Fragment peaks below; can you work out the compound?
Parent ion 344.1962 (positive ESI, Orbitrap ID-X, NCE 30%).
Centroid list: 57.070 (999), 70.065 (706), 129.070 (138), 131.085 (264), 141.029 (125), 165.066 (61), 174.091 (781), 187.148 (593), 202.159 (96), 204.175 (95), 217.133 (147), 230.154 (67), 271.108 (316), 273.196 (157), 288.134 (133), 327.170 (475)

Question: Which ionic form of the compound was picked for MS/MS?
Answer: [M+H]+
Question: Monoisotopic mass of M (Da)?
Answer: 343.1896
Question: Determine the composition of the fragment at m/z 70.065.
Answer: C4H8N+
Question: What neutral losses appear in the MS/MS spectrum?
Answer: H3N (ammonia) to 327.170
Question: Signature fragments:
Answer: 70.065 = pyrrolinium (proline/pyrrolidine immonium), 57.070 = butyl cation
Question: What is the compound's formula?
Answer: C19H25N3O3
Question: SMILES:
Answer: C1(c2ccc(C(C)(C)C)cc2)CCCN1C(=O)CC1NC(=O)NC1=O
